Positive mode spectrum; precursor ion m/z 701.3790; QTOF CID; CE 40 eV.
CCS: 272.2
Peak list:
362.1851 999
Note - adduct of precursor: [2M+Na]+. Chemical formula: C20H25N3O2. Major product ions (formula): 362.1851 C20H25N3NaO2+.
